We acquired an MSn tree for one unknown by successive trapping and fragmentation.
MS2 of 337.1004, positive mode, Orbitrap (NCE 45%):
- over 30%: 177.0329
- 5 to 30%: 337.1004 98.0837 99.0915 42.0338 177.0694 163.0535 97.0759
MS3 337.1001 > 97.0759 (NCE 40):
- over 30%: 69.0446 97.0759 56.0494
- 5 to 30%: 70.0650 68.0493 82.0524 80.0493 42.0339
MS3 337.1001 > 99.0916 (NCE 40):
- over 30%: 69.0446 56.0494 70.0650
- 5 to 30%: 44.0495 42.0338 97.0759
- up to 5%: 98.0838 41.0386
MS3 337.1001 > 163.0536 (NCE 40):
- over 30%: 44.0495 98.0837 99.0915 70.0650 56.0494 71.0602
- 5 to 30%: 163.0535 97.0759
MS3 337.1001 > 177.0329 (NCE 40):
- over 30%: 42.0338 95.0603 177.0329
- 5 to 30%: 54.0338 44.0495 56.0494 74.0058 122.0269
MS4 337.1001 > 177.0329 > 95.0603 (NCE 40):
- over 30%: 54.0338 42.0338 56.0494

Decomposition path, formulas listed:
C11H21N4O4S2+ -(C6H12N2O4S2)-> C5H9N2+
C11H21N4O4S2+ -(C6H10N2O4S2)-> C5H11N2+
C11H21N4O4S2+ -(C6H10N2O2S)-> C5H11N2O2S+
adduct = [M+H]+
formula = C11H20N4O4S2
smiles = Cc1nc(S(=O)(=O)N2CCCN(S(C)(=O)=O)CC2)cn1C
